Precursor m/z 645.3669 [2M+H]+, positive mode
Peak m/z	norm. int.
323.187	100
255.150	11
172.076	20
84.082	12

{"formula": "C19H22N4O", "fragments": "323.187 C19H23N4O+, 255.150 C16H19N2O+, 172.076 C11H10NO+, 84.082 C5H10N+", "smiles": "CCc1cccc2c(C(=O)N3CCCC(n4ccnc4)C3)c[nH]c12", "instrument": "Bruker timsTOF Pro 2", "collision_energy": "stepped 20/40/60 eV", "ccs": "244.4"}
